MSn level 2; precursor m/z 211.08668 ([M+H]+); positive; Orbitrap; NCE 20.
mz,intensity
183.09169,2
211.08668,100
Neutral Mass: 210.0793
Candidate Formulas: C13H10N2O (+0.4 ppm), C5H12ClFN6 (-0.9 ppm), C5H14N4O3S (+3.5 ppm)
Formula: C13H10N2O
Class: Organic oxygen compounds > Organooxygen compounds > Carbonyl compounds
Smiles: O=C(C=Cc1cccnc1)c1ccncc1
